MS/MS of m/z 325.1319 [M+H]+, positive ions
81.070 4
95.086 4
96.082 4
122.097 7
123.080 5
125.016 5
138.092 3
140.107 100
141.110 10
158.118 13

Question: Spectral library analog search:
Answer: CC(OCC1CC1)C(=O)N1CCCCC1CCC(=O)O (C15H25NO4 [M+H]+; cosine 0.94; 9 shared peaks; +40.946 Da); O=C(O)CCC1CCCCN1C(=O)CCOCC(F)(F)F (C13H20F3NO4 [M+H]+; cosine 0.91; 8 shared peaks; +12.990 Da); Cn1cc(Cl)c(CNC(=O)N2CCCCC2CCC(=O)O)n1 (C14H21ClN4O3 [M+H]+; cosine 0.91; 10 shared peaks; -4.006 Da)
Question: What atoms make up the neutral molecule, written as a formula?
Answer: C16H21ClN2O3
Question: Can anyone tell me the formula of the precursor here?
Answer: C16H22ClN2O3+
Question: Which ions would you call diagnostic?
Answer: 125.016 = chlorobenzyl
Question: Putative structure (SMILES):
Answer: O=C(O)CCC1CCCCN1C(=O)NCc1cccc(Cl)c1
Question: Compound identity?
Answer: 3-(1-{[(3-chlorophenyl)methyl]carbamoyl}piperidin-2-yl)propanoic acid
Question: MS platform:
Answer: Bruker timsTOF Pro 2
Question: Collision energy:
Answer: 40 eV
Question: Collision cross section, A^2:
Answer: 177.7
